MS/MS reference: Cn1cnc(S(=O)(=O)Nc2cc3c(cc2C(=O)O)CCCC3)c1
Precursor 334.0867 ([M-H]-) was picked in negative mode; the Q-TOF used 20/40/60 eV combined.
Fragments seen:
peak_mz     norm. int.  assignment
===================================
81.046      0.06        C4H5N2-
96.033      0.04
145.008     0.02        C4H5N2O2S-
145.090     0.06        C10H11N-
211.111     0.06
262.065     0.03        C12H12N3O2S-
290.097     0.77        C14H16N3O2S-
334.087     1.00        C15H16N3O4S-
